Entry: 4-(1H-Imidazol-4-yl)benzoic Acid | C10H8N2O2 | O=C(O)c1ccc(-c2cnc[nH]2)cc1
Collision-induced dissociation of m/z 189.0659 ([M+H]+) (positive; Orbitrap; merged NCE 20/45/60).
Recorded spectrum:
# strong
91.0538; 118.0648; 189.0657
# medium
116.0491; 117.0569; 143.0601; 145.0757
# weak
89.0382; 95.0487; 134.0597; 171.0552
